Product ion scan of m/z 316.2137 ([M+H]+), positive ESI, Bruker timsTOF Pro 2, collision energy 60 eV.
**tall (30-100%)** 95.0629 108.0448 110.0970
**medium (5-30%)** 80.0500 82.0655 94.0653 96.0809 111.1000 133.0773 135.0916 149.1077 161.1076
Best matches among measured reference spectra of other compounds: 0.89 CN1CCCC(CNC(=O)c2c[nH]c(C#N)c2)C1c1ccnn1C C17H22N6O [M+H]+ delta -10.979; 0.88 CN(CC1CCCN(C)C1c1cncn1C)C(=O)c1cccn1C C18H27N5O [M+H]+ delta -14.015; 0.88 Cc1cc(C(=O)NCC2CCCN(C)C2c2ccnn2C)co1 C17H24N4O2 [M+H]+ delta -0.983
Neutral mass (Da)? 315.2059
What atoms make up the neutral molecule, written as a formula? C17H25N5O
Detected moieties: amide, tertiary amine, piperidine, pyrazole
Which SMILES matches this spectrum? c1c[nH]c(C(=O)NCC2CCCN(C)C2c2ccnn2C)c1C
